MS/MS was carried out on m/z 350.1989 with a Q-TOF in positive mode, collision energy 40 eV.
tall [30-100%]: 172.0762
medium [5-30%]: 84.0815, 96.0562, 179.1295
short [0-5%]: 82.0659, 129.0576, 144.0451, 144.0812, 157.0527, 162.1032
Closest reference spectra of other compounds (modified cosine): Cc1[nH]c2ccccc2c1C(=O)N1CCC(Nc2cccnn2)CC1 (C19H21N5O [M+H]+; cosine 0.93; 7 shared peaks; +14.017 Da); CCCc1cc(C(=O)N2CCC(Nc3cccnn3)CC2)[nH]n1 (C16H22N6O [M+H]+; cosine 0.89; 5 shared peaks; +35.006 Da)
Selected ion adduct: [M+H]+
Monoisotopic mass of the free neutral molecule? 349.1903
Formulas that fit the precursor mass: C12H27F4N5S (-2.0 ppm), C20H23N5O (+3.9 ppm), C20H31NS2 (+5.2 ppm), C12H22F3N9 (-9.7 ppm); 27 CHNOPSFCl formulas within 10 ppm
Which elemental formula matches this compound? C20H23N5O
Any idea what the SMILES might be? [nH]1cc(C(=O)N2CCC(Nc3cccnn3)CC2)c2cccc(CC)c12
